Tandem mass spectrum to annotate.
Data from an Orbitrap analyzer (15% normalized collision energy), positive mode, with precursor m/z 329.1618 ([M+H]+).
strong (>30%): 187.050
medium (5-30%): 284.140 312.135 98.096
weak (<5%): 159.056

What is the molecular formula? C17H20N4O3
SMILES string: NC(=O)C1(NC(=O)Cn2ncc3ccccc3c2=O)CCCCC1
